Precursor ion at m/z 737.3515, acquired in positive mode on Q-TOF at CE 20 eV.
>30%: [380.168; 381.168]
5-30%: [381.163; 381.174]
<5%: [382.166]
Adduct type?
[2M+Na]+
Q: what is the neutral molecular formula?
C18H23N5O3
